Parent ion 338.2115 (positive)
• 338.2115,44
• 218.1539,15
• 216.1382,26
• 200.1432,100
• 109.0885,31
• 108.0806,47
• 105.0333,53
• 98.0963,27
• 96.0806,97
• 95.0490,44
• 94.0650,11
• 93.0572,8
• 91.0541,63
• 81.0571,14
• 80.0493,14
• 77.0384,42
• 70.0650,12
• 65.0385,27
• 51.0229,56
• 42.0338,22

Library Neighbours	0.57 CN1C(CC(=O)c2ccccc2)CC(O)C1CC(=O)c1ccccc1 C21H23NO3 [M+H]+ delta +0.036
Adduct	[M+H]+
Candidate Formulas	C22H27NO2 (+0.1 ppm), C14H29ClFN5O (-0.7 ppm), C12H25F2N7O2 (+1.3 ppm), C15H27N7S (-1.9 ppm), C19H28FNO3 (-3.3 ppm); 12 CHNOPSFCl formulas within 5 ppm
Formula	C22H27NO2
Fragments	200.1432 C14H18N+; 108.0806 C7H10N+; 105.0333 C7H5O+; 96.0806 C6H10N+; 95.0490 C6H7O+; 91.0541 C7H7+; 77.0384 C6H5+; 51.0229 C4H3+
Class	Carbonyl compounds
Np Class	Alkaloids > Lysine alkaloids
Name	lobeline
Smiles	OC(CC1CCCC(CC(=O)c2ccccc2)N1C)c1ccccc1
Main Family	Campanulaceae
Instrument	Orbitrap ID-X, MSn scans merged into one pseudo-MS2
Collision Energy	merged NCE 20/30/40/45/60
